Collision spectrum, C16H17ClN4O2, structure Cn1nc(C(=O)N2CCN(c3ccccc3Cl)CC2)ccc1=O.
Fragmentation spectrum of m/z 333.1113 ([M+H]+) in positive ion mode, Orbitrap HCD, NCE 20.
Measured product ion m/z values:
tall (>30%): [290.0692,333.1110]
medium (5-30%): [155.0449,180.0767,206.0924]
short (<5%): [137.0346,195.0683]
